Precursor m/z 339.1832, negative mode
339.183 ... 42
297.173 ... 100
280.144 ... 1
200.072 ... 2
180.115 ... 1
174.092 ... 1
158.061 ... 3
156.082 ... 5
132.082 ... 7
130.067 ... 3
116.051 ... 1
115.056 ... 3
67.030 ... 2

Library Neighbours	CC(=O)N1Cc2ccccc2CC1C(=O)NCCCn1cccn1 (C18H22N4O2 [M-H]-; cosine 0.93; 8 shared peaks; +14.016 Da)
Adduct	[M-H]-
Neutral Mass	340.1899
Formula	C19H24N4O2
Fragments	297.173 C17H21N4O-; 156.082 C11H10N-; 132.082 C9H10N-
Rdbe	10
Smiles	C(=O)(NCC(C)Cn1cccn1)C1Cc2ccccc2CN1C(C)=O
Instrument	Bruker timsTOF Pro 2
Collision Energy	stepped 20/40/60 eV
Ccs	192.7
